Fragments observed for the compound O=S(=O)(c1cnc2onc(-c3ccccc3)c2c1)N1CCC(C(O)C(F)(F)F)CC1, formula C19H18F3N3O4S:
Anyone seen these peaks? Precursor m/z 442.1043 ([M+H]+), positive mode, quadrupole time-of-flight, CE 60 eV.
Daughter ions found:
Abundant, 30-100%:
77.039 128.051 168.069 185.072 195.056 196.064 197.072 213.067
Ion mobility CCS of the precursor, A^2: 199.5
